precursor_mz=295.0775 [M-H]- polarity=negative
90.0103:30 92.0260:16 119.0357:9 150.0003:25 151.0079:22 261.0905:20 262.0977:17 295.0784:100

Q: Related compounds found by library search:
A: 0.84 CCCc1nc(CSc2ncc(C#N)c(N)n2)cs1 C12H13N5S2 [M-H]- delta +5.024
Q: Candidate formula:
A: C14H12N6S
Q: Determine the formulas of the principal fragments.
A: 151.0079 C5H3N4S-, 150.0003 C5H2N4S-, 90.0103 C4N3-
Q: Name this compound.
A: 4-amino-2-[({2-methylimidazo[1,2-a]pyridin-3-yl}methyl)sulfanyl]pyrimidine-5-carbonitrile
Q: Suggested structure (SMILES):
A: Cc1nc2ccccn2c1CSc1ncc(C#N)c(N)n1
Q: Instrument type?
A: Bruker timsTOF Pro 2
Q: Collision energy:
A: stepped 20/40/60 eV
Q: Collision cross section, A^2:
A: 167.8
